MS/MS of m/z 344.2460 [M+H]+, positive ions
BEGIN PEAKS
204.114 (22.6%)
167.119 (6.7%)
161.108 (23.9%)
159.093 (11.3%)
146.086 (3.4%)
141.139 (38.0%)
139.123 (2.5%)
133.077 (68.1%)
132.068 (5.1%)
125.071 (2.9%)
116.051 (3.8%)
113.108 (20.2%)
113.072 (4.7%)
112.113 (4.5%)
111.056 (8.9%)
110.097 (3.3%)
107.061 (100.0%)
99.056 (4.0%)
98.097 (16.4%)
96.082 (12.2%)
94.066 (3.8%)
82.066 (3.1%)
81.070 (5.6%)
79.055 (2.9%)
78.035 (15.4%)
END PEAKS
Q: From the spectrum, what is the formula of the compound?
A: C19H29N5O
Q: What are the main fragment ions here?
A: 204.114 C11H14N3O+; 161.108 C10H13N2+; 141.139 C8H17N2+; 133.077 C8H9N2+; 107.061 C6H7N2+
Q: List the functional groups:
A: tertiary amine; urea; pyridine; piperidine; pyrrolidine
Q: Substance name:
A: 9-methyl-N-[1-(pyridin-2-yl)piperidin-4-yl]-3,9-diazabicyclo[4.2.1]nonane-3-carboxamide
Q: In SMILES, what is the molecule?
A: CN1C2CCC1CN(C(=O)NC1CCN(c3ccccn3)CC1)CC2
Q: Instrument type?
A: Bruker timsTOF Pro 2
Q: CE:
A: 60 eV
Q: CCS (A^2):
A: 189.0
